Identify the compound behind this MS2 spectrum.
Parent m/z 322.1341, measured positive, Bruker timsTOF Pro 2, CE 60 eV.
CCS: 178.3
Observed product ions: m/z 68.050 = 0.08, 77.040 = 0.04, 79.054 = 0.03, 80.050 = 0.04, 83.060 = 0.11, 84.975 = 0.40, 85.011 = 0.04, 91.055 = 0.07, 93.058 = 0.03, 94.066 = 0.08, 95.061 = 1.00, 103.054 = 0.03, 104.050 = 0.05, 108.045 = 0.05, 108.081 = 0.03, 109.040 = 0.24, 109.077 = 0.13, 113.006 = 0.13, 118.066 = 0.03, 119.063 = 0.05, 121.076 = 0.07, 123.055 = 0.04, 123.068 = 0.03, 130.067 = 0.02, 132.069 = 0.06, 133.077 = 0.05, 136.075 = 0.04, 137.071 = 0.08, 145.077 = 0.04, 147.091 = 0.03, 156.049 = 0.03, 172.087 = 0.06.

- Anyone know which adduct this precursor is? [M+H]+
- Base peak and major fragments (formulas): 137.071 C7H9N2O+, 109.077 C6H9N2+, 109.040 C5H5N2O+, 95.061 C5H7N2+, 83.060 C4H7N2+
- Can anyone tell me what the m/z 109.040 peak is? C5H5N2O+
- What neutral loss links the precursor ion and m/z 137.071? C7H11N3OS
- State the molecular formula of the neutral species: C14H19N5O2S
- Please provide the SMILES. n1cc(C2OCCCC2NC(=O)c2snnc2CC)cn1C
